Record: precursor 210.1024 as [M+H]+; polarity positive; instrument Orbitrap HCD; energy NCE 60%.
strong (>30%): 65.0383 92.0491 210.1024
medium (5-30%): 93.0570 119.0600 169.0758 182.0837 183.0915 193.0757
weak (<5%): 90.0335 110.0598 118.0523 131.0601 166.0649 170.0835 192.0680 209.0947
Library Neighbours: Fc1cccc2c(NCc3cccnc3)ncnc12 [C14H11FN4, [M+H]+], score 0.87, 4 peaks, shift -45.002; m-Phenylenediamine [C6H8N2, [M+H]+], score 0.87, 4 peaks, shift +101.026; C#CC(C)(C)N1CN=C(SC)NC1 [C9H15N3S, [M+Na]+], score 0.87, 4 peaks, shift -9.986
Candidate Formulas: C13H11N3 (-0.8 ppm), C5H15N5O2S (+2.3 ppm)
Formula: C13H11N3
Fragments: 193.0757 C13H9N2+, 119.0600 C7H7N2+, 92.0491 C6H6N+
Neutral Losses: H3N (ammonia) to 193.0757
Smiles: [nH]1c(-c2ccccc2N)nc2ccccc12
